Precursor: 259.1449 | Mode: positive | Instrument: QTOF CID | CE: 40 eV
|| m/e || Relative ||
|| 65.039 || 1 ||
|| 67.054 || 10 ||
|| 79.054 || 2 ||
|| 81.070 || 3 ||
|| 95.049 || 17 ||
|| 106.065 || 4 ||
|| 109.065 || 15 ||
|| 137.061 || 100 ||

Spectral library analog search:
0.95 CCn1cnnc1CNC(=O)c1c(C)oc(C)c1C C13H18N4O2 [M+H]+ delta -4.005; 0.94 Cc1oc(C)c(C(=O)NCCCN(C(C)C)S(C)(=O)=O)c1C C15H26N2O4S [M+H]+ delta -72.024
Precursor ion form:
[M+H]+
Which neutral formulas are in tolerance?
C8H18N8S (+0.4 ppm), C15H18N2O2 (+3.1 ppm), C12H22ClF3 (+5.5 ppm); 14 CHNOPSFCl formulas within 10 ppm
Which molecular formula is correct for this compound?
C15H18N2O2
Calc. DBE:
8
Predicted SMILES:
Cc1oc(C)c(C(=O)NC(C)c2ccccn2)c1C
